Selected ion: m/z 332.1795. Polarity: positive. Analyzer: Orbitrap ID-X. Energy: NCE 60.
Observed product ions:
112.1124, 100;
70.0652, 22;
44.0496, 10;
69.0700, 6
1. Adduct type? [M+H]+
2. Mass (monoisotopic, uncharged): 331.1718
3. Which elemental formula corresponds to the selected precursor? C18H26N3OS+
4. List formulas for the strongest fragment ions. 112.1124 C7H14N+, 70.0652 C4H8N+, 44.0496 C2H6N+
5. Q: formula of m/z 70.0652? C4H8N+
6. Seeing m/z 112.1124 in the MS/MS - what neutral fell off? C11H12N2OS
7. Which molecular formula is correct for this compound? C18H25N3OS
8. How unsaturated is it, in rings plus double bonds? 8
9. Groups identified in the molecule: amide, tertiary amine, nitrile, piperidine, thiophene
10. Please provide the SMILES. CC1CCN(CC(=O)Nc2sc3c(c2C#N)C(C)CCC3)CC1
